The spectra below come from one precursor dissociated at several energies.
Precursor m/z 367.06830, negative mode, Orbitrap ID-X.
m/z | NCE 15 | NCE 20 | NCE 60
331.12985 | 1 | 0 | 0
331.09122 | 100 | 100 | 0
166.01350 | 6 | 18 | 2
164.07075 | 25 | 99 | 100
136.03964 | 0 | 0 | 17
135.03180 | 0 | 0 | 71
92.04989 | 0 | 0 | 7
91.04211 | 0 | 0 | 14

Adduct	[M+Cl]-
Fragments	331.09122 C17H16FN2O2S-; 166.01350 C8H5FNS-; 91.04211 C6H5N-
Formula	C17H17FN2O2S
Smiles	CCOC(=O)c1ccc(NC(=S)NCc2ccc(F)cc2)cc1
